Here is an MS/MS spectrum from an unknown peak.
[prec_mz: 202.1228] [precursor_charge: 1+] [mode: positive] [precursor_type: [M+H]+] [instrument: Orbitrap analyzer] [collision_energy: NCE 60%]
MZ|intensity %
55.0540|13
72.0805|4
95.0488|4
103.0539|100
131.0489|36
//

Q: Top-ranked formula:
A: C13H15NO
Q: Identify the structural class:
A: Phenylpropanoids and polyketides > Cinnamic acids and derivatives
Q: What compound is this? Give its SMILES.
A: O=C(C=Cc1ccccc1)N1CCCC1
Q: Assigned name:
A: 1-Cinnamoylpyrrolidine
